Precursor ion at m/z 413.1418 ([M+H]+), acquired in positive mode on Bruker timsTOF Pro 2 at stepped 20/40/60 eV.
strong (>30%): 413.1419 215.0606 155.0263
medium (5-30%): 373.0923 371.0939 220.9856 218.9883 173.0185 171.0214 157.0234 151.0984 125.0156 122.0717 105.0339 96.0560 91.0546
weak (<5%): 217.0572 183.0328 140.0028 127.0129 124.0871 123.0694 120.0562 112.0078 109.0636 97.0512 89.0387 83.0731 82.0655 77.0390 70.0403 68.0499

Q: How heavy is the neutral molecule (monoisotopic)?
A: 412.1336
Q: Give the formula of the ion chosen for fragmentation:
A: C18H26ClN4O3S+
Q: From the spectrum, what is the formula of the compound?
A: C18H25ClN4O3S
Q: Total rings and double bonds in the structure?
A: 8
Q: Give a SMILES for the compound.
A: COc1cc(C)c(S(=O)(=O)N2CCCC(c3nncn3C(C)C)C2)cc1Cl
